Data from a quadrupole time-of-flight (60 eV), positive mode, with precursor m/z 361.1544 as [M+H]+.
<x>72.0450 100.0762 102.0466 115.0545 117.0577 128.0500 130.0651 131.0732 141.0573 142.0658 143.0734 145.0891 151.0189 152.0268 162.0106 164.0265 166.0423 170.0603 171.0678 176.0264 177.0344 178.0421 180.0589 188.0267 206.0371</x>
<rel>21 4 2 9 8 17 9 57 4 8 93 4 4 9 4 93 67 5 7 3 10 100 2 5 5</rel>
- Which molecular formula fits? C17H21ClN6O
- SMILES: CN(C)C(=O)CC1CN(Cc2nnnn2C2CC2)c2ccc(Cl)cc21
